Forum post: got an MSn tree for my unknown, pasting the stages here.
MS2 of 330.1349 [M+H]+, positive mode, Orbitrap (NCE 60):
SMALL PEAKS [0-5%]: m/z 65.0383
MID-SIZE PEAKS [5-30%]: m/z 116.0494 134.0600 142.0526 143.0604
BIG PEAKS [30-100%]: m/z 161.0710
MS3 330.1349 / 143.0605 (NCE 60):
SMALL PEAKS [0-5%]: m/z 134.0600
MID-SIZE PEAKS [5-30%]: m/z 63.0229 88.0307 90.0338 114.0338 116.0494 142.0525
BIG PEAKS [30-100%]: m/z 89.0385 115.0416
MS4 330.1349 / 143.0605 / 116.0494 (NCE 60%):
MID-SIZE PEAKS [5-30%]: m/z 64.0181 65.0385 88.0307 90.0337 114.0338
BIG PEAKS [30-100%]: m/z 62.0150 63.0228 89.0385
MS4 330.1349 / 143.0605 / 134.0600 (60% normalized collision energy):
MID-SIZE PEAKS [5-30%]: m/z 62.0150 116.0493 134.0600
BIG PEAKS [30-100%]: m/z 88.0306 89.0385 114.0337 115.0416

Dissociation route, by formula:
C19H16N5O+, minus C10H9N3O gives C9H7N2+, minus CHN gives C8H6N+
Elemental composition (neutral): C19H15N5O. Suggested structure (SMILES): O=C(c1cc(-n2cccc2)ccn1)N1CCn2c1nc1ccccc12.
